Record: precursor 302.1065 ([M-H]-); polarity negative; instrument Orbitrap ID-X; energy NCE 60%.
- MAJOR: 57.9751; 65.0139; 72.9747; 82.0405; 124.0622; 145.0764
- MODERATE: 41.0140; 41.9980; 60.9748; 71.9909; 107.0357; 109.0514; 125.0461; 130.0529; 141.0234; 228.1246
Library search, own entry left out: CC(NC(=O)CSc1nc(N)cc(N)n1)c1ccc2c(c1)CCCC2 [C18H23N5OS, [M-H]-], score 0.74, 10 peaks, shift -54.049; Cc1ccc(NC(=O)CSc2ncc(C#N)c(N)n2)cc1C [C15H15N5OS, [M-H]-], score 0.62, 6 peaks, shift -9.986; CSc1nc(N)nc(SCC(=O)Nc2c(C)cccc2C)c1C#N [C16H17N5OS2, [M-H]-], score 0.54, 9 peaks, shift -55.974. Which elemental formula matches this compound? C14H17N5OS. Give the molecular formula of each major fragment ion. 141.0234 C4H5N4S-, 109.0514 C4H5N4-, 107.0357 C4H3N4-, 72.9747 C2HOS-, 57.9751 CNS-. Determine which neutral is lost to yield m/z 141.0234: C10H11NO. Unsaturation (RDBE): 9. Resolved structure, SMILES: CC(NC(=O)CSc1nc(N)cc(N)n1)c1ccccc1.
